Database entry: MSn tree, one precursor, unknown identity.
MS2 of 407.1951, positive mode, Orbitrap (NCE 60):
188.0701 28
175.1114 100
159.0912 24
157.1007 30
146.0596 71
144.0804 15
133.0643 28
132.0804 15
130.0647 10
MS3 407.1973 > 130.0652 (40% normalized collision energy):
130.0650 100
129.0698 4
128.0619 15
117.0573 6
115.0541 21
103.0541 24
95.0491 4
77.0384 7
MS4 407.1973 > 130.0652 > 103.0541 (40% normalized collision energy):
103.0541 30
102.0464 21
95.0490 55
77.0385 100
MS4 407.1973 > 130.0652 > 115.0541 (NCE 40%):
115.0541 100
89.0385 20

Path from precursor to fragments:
C24H27N2O4+ -(C15H19NO4)-> C9H8N+ -(CHN)-> C8H7+
C24H27N2O4+ -(C15H19NO4)-> C9H8N+ -(HN)-> C9H7+
Adduct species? [M+H]+
Candidate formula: C24H26N2O4
Q: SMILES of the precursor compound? OC(=O)C(Cc1c[nH]c2ccccc12)NC(=O)Cc1ccc2c(c1)CCC(C)(C)O2
